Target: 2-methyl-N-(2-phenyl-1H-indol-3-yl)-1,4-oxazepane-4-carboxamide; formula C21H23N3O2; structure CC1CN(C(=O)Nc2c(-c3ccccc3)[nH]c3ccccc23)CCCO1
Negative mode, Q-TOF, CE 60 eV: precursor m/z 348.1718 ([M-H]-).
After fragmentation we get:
intense (over 30%):
102.035 / 205.077 [C14H9N2-]
moderate (5 to 30%):
127.030 [C8H3N2-] / 204.069 / 232.064 [C15H8N2O-] / 233.073 [C15H9N2O-]
faint (up to 5%):
207.093 [C14H11N2-]
CCS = 178.9
